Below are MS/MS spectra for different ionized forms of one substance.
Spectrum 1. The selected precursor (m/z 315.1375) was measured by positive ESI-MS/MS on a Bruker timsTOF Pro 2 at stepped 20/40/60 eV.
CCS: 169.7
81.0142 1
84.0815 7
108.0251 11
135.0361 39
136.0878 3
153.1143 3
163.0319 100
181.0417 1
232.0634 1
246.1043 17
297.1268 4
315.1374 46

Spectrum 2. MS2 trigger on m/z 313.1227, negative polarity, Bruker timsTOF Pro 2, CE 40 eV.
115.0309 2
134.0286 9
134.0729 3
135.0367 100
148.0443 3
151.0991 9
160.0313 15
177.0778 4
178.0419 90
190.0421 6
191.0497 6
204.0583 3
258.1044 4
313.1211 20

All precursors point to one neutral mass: 314.1302 from 315.1375 as [M+H]+, 314.1300 from 313.1227 as [M-H]-.
FORMULA	C15H15FN6O
FRAGMENTS	from the [M-H]- precursor, 178.0419 C8H5FN3O-, 160.0313 C8H3FN3-, 151.0991 C7H11N4-, 135.0367 C7H4FN2-, 134.0286 C7H3FN2-
SMILES	O=C(c1cc(F)cc2[nH]cnc12)N1CCCCC1c1nc[nH]n1
